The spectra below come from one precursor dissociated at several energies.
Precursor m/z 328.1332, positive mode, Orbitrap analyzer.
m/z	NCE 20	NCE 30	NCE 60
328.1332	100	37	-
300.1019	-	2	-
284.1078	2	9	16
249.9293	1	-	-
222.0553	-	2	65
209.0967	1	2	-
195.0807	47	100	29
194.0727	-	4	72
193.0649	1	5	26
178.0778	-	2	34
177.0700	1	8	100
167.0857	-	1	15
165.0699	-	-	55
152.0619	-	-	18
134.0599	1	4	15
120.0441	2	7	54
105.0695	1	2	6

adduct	[M+H-H2O]+
fragments	284.1078 C20H14NO+; 222.0553 C14H8NO2+; 193.0649 C14H9O+; 167.0857 C13H11+; 165.0699 C13H9+; 152.0619 C12H8+; 134.0599 C8H8NO+; 120.0441 C7H6NO+
formula	C22H19NO3
smiles	O=C(c1ccccc1)c1ccccc1C(=O)Nc1ccccc1OCC
